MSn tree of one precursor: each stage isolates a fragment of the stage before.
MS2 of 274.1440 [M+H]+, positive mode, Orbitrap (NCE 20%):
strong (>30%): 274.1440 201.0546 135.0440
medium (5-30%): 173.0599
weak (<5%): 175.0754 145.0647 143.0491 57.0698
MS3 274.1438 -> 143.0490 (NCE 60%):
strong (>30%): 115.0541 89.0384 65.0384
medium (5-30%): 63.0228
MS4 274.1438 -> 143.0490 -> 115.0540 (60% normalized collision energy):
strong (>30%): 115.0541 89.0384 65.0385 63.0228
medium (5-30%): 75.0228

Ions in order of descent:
C16H20NO3+ -(C6H13NO2)-> C10H7O+ -(CO)-> C9H7+
FORMULA	C16H19NO3
SMILES	CC(C)CNC(=O)C=CC=Cc1ccc2c(c1)OCO2
NAME	Piperlonguminine
REPORTED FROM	Piper longum, Piper retrofractum, Zanthoxylum lemairei, Piper scutifolium, among others
